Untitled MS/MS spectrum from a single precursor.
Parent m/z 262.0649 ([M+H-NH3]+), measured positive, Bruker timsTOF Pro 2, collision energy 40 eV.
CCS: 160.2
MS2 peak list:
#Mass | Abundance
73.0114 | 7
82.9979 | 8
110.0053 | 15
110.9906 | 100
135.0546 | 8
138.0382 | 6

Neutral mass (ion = [M+H-NH3]+): 262.0649 + 16.0193 = 278.0842 Da.
The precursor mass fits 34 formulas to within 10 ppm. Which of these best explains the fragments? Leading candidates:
C6H13F3N4O5 +1.3 ppm, 95%
C12H14N4O2S +1.5 ppm, 100%
C9H15FN4O3S -2.6 ppm, 100%
C10H19N2O3PS -4.4 ppm, 100%
C11H19ClN2O2S -5.0 ppm, 100%
Rather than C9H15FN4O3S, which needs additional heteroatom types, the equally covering C12H14N4O2S is selected (+1.5 ppm, RDBE 8).
Fragment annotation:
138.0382 C7H8NS+, loss of C5H4N2O2
135.0546 C7H7N2O+, loss of C5H5NOS
110.9906 C5H3OS+, loss of C7H9N3O
110.0053 C5H4NS+, loss of C7H8N2O2
Cleaved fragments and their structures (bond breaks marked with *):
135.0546 *C(=O)C(*)(C)Cn1cccn1
110.9906 *C(=O)c1ccsc1
Output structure CC(Cn1cccn1)(NC(=O)c1ccsc1)C(N)=O, formula C12H14N4O2S.
